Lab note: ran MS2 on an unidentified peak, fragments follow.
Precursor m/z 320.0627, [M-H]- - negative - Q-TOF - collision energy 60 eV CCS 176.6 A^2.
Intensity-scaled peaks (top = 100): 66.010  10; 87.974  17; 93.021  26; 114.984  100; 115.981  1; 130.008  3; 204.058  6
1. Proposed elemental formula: C13H12FN5O2S
2. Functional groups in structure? benzene ring, aryl fluoride
3. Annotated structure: n1ncn(Cc2nc(-c3ccc(C)c(F)c3)no2)c1S(C)=O
